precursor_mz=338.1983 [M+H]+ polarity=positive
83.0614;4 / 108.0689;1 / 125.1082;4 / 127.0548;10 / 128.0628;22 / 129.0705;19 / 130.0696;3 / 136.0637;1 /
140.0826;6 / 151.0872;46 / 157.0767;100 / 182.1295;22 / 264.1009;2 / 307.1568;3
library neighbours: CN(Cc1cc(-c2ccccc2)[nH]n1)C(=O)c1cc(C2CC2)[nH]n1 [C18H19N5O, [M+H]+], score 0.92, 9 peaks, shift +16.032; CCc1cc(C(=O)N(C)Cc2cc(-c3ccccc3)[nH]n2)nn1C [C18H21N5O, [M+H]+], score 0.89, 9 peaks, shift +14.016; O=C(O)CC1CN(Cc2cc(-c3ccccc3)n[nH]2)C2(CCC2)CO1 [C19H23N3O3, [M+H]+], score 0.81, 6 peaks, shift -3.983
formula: C19H23N5O
fragments: 182.1295 C9H16N3O+, 157.0767 C10H9N2+, 151.0872 C8H11N2O+
smiles: Cn1nc(C(C)C)cc1C(=O)N(C)Cc1cc(-c2ccccc2)[nH]n1
instrument: Bruker timsTOF Pro 2
collision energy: 40 eV
ccs: 191.0
